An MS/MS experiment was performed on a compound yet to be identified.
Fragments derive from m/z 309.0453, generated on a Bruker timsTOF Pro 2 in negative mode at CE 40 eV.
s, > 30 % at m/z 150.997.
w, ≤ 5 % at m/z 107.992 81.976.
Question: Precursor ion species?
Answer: [M-H]-
Question: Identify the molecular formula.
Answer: C15H10N4O2S
Question: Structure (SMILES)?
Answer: O=c1[nH]c2ccccc2nc1Cn1cnc2ccsc2c1=O
